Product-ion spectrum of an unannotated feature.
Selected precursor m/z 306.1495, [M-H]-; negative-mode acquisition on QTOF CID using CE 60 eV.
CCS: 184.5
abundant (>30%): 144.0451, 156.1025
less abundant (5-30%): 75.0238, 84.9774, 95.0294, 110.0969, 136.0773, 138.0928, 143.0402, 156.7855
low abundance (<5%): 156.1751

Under [M-H]-, neutral M equals 306.1495 + 1.0073 = 307.1568 Da.
Searched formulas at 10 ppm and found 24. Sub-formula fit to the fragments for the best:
C12H25N3O4S +0.6 ppm, 85%
C13H18FN7O +3.5 ppm, 88%
C17H22FNO3 -5.2 ppm, 92%
Most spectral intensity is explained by C17H22FNO3; it sits at -5.2 ppm with RDBE 7.
Peak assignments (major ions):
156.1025 C8H14NO2-, loss of C9H7FO
144.0451 C9H6NO-, loss of C8H15FO2
138.0928 C8H12NO-, loss of C9H9FO2
95.0294 C6H4F-, loss of C11H17NO3
75.0238 C6H3-, loss of C11H18FNO3
Fragment-to-structure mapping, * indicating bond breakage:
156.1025 *N1CCCCC1CCC(=O)O
95.0294 *c1ccccc1F
75.0238 *c1ccccc1*
Confirmed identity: 3-{1-[3-(2-fluorophenyl)propanoyl]piperidin-2-yl}propanoic acid, C17H22FNO3, O=C(O)CCC1CCCCN1C(=O)CCc1ccccc1F
